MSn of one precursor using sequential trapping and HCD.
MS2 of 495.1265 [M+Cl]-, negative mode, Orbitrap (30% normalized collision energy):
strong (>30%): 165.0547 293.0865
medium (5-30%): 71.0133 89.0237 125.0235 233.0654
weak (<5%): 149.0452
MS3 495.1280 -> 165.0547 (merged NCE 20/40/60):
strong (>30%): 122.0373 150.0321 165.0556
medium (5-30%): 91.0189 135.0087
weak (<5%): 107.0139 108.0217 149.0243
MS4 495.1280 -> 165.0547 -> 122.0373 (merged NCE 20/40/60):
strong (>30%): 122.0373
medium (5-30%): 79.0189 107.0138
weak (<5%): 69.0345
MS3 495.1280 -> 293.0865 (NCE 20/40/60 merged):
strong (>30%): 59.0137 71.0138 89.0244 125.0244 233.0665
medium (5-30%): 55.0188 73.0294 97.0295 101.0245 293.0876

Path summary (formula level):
C20H28ClO12- -(C11H19ClO9)-> C9H9O3- -(C2H3O)-> C7H6O2-
C20H28ClO12- -(C9H11ClO3)-> C11H17O9-
1. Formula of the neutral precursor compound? C20H28O12
2. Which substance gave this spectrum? Apiopaeonoside
3. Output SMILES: c1cc(C(C)=O)c(OC2OC(COC3OCC(O)(CO)C3O)C(O)C(O)C2O)cc1OC
